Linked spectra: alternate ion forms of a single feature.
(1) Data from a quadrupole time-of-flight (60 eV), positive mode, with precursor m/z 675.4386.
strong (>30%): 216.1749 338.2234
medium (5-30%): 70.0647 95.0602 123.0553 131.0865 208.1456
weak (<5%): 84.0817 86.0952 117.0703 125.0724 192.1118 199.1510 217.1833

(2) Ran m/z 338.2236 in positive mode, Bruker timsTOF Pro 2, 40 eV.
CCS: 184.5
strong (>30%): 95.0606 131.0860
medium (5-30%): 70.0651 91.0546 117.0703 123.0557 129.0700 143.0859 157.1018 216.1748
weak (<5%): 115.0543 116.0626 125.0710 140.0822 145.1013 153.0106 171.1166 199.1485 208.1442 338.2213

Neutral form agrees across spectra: 337.2157 from 675.4386 as [2M+H]+; 337.2163 from 338.2236 as [M+H]+.
1. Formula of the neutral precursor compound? C21H27N3O
2. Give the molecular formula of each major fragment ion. from the [2M+H]+ precursor, 338.2234 C21H28N3O+, 216.1749 C15H22N+, 208.1456 C11H18N3O+, 131.0865 C10H11+, 70.0647 C4H8N+
3. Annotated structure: Cn1cc(CC(=O)N2CCCC2CC2CCCc3ccccc32)cn1
